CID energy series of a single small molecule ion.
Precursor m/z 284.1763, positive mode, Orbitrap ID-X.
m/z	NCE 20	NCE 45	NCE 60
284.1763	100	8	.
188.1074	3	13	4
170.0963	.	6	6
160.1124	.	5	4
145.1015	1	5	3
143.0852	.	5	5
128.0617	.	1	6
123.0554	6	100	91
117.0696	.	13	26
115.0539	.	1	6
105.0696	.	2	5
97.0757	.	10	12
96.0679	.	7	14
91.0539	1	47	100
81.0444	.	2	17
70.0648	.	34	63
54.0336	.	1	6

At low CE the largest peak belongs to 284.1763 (C17H22N3O+); by high CE, 91.0539 (C7H7+) is largest.
Adduct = [M+H]+
Fragments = 188.1074 C12H14NO+; 123.0554 C6H7N2O+; 117.0696 C9H9+; 97.0757 C5H9N2+; 96.0679 C5H8N2+; 91.0539 C7H7+; 81.0444 C4H5N2+; 70.0648 C4H8N+
Formula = C17H21N3O
Smiles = Cc1cc(C(=O)N2CCCC2Cc2ccccc2)n(C)n1
